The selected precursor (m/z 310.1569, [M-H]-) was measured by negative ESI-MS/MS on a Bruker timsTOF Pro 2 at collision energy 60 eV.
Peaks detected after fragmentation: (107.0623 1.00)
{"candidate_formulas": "C13H24F3N3S (-0.4 ppm), C18H21N3O2 (+2.6 ppm), C14H27ClFNO3 (-7.0 ppm); 25 CHNOPSFCl formulas within 10 ppm", "formula": "C18H21N3O2", "precursor_ion": "C18H20N3O2-", "smiles": "Cc1ccncc1NC(=O)NCC1CCOC1c1ccccc1"}
